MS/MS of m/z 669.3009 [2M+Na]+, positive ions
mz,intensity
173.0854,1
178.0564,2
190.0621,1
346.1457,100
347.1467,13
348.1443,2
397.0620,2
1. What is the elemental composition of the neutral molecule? C17H25NO3S
2. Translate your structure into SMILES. C1CN(C(=O)C(C)CS(C)(=O)=O)C(C)C1Cc1ccccc1
3. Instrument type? Bruker timsTOF Pro 2
4. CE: 40 eV
5. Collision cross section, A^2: 249.6
